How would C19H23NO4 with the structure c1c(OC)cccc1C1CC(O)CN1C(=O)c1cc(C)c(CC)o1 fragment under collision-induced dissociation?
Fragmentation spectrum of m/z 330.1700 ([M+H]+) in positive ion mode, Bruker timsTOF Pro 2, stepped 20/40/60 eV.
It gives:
mz_array: [137.061,330.171,159.081,144.058,154.087,196.098,81.070,79.055]
intensity_array: [100,53,12,7,6,5,5,4]
